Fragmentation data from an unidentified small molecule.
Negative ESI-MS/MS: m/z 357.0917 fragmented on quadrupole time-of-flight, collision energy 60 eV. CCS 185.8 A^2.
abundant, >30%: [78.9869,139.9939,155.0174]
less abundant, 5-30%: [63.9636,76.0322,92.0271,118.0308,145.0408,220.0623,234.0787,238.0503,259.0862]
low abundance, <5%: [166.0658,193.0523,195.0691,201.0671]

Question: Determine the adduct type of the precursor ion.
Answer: [M-H]-
Question: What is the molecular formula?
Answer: C18H18N2O4S
Question: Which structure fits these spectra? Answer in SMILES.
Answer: CS(=O)(=O)c1ccc(C(=O)Nc2ccccc2C(=O)NC2CC2)cc1
